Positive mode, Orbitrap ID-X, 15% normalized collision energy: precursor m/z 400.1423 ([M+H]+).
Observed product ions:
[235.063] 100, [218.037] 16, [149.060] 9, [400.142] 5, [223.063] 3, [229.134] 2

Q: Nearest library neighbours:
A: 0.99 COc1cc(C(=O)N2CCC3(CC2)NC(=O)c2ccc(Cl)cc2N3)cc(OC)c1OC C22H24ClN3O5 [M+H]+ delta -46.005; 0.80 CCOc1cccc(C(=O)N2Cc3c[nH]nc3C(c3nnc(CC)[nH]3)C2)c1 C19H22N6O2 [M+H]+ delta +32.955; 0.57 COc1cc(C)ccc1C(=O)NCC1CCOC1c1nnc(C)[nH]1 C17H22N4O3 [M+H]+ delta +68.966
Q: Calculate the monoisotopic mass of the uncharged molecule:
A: 399.1350
Q: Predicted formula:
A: C21H22ClN3O3
Q: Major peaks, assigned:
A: 235.063 C12H12ClN2O+, 223.063 C11H12ClN2O+, 218.037 C12H9ClNO+, 149.060 C9H9O2+
Q: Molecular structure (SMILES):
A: CCOc1ccc(C(=O)N2CCC3(CC2)NC(=O)c2cccc(Cl)c2N3)cc1
Q: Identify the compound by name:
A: 8'-CHLORO-1-(4-ETHOXYBENZOYL)-3',4'-DIHYDRO-1'H-SPIRO[PIPERIDINE-4,2'-QUINAZOLIN]-4'-ONE
